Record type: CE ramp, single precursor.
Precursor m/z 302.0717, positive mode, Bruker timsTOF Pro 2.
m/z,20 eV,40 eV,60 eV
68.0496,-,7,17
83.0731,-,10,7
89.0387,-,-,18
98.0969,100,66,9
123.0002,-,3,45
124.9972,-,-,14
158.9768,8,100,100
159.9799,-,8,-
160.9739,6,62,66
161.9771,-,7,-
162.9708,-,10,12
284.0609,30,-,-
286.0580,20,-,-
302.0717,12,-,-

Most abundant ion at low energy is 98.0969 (C6H12N+); at high energy it is 158.9768 (C7H5Cl2+).
- What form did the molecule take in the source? [M+H]+
- Give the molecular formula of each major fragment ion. 284.0609 C14H16Cl2NO+, 158.9768 C7H5Cl2+, 123.0002 C7H4Cl+, 98.0969 C6H12N+, 89.0387 C7H5+, 68.0496 C4H6N+
- Best-fit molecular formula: C14H17Cl2NO2
- Proposed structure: CN(CC(O)C1CC1)C(=O)Cc1ccc(Cl)c(Cl)c1
- Known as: N-(2-cyclopropyl-2-hydroxyethyl)-2-(3,4-dichlorophenyl)-N-methylacetamide
